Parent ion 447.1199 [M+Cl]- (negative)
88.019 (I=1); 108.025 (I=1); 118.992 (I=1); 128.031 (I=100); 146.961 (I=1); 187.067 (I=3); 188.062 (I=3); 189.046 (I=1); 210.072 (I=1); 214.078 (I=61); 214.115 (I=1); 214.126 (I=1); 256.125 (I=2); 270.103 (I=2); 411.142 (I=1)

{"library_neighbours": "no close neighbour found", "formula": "C22H19F3N4O", "precursor_ion": "C22H19ClF3N4O-", "groups": "amide; benzene ring; piperidine; pyrimidine; aryl fluoride", "smiles": "O=C(Nc1cc(F)cc(F)c1)C1CCCN(c2ccnc(-c3ccc(F)cc3)n2)C1", "name": "N-(3,5-difluorophenyl)-1-[2-(4-fluorophenyl)pyrimidin-4-yl]piperidine-3-carboxamide", "instrument": "Orbitrap ID-X", "collision_energy": "NCE 60%"}
